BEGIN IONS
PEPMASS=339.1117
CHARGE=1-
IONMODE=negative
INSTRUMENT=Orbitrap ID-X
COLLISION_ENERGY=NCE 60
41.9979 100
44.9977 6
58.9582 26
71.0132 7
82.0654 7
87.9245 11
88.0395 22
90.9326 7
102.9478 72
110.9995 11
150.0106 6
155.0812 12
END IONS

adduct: [M-H]-
neutral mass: 340.1190
formula: C16H21ClN2O4
fragments: 71.0132 C3H3O2-, 44.9977 CHO2-, 41.9979 CNO-
smiles: CC(C)CC(NC(=O)c1ccc(Cl)cc1)C(=O)NCCC(=O)O
